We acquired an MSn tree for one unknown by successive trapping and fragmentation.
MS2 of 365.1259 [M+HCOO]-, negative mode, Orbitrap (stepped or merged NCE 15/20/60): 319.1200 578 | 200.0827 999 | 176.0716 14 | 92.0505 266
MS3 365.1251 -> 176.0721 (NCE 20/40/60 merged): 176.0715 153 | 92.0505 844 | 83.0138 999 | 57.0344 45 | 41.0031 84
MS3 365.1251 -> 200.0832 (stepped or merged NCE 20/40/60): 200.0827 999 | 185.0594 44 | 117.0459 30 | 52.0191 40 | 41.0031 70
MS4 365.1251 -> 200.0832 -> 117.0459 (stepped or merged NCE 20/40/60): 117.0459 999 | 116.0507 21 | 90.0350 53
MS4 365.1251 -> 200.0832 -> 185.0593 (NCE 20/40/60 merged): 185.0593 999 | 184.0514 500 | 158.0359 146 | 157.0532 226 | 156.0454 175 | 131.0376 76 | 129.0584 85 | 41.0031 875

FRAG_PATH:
C19H17N4O4- -(C8H7NO3)-> C11H10N3O- -(C4H5NO)-> C7H5N2-
C19H17N4O4- -(C8H7NO3)-> C11H10N3O- -(CH3)-> C10H7N3O-
Formula	C18H16N4O2
Smiles	N(C(=O)Nc1cccc(-c2ccc(=O)n(C)n2)c1)c1ccccc1
